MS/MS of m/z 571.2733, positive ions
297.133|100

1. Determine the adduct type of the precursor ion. [2M+Na]+
2. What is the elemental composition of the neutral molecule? C14H18N4O2
3. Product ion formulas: 297.133 C14H18N4NaO2+
4. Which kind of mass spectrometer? Bruker timsTOF Pro 2
5. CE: stepped 20/40/60 eV
6. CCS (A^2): 234.4
